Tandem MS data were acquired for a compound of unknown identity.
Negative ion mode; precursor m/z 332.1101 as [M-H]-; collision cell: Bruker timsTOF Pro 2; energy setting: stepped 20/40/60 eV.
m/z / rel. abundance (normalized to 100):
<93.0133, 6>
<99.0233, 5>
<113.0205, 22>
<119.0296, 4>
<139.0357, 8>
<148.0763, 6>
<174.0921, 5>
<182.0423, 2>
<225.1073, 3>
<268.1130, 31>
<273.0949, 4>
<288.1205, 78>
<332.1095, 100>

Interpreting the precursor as [M-H]- gives M = 332.1101 + 1.0073, i.e. 333.1174 Da.
Elemental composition C18H17F2NO3 (-0.8 ppm, RDBE 10), picked from 63 formulas within 10 ppm.
Fragment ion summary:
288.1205 C17H16F2NO-, loss of carbon dioxide (CO2)
268.1130 C17H15FNO-, loss of CHFO2
174.0921 C11H12NO-, loss of C7H4F2O2
148.0763 C9H10NO-, loss of C9H6F2O2
139.0357 C8H5F2-, loss of C10H11NO3
113.0205 C6H3F2-, loss of C12H13NO3
93.0133 C6H2F-, loss of C12H14FNO3
Cleavage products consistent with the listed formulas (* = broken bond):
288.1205 *c1ccc(CCC(=O)NC(C)c2ccc(F)c(F)c2)cc1
174.0921 *c1ccc(CCC(=O)NC(*)C)cc1
148.0763 *NC(=O)CCc1ccc(*)cc1
139.0357 *C(C)c1ccc(F)c(F)c1
Taken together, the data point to CC(NC(=O)CCc1ccc(C(=O)O)cc1)c1ccc(F)c(F)c1 (C18H17F2NO3).
